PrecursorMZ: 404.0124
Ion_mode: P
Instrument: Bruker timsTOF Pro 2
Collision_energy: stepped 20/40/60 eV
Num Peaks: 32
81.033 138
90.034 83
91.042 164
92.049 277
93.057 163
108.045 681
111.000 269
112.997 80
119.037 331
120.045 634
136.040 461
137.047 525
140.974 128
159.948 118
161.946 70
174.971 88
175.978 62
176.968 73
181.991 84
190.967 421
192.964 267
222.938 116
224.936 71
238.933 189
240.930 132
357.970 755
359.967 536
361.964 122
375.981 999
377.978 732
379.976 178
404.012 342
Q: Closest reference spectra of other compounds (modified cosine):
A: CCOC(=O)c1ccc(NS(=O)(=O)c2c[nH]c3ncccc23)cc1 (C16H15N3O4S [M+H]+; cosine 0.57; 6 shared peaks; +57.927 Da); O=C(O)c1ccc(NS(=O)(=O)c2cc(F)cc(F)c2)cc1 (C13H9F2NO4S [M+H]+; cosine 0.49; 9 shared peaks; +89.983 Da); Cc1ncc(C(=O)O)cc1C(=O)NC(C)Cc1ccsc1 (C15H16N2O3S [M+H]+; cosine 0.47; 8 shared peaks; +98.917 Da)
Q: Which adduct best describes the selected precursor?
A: [M+H]+
Q: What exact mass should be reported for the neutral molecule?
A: 403.0048
Q: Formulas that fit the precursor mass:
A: C16H15Cl2NO5S (+0.8 ppm), C10H10ClF4N7S2 (-3.1 ppm), C10H15ClF4NO5PS (+4.5 ppm), C16H12Cl2FNO6 (+6.3 ppm), C12H11ClN5O7P (-8.3 ppm); 224 CHNOPSFCl formulas within 10 ppm
Q: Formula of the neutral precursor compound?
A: C16H15Cl2NO5S
Q: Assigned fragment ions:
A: 375.981 C14H12Cl2NO5S+, 357.970 C14H10Cl2NO4S+, 108.045 C6H6NO+
Q: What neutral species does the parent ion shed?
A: C2H4 (ethylene) to 375.981, C2H6O (ethanol) to 357.970
Q: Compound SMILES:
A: CCOC(=O)c1ccc(NS(=O)(=O)c2ccc(Cl)c(Cl)c2OC)cc1
